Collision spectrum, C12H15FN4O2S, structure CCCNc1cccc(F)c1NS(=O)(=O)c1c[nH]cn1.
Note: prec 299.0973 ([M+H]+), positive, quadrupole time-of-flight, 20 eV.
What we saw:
Dominant [over 30%]: m/z 168.1064
Intermediate [5 to 30%]: m/z 139.0676, 167.0990, 299.0971
